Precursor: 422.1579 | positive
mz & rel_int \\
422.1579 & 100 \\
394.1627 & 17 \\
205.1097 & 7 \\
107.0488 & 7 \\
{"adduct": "[M+Na]+", "formula": "C22H25NO6", "fragments": "394.1627 C21H25NNaO5+; 205.1097 C12H15NO2+; 107.0488 C7H7O+", "neutral_losses": "CO (carbon monoxide) to 394.1627", "np_class": "Alkaloids > Tyrosine alkaloids", "name": "colchicine", "smiles": "O(C)c1ccc2c(cc1=O)C(NC(C)=O)CCc1cc(OC)c(OC)c(OC)c1-2", "reported_from": "Colchicum autumnale, Colchicum speciosum, Colchicum ritchii, Colchicum bulbocodium, among others", "instrument": "Orbitrap ID-X", "collision_energy": "merged NCE 20/30/60"}
